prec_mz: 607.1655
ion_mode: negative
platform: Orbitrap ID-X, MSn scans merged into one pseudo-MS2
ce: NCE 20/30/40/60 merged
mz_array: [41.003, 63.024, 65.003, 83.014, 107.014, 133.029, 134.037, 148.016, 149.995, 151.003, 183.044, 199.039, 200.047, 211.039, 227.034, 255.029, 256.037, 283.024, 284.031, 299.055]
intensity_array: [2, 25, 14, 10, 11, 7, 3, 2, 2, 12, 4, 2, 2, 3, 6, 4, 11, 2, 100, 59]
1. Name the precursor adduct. [M-H]-
2. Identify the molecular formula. C28H32O15
3. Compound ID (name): diosmin
4. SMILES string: c1c(OC2OC(COC3OC(C)C(O)C(O)C3O)C(O)C(O)C2O)cc(O)c2c(=O)cc(-c3ccc(OC)c(O)c3)oc12
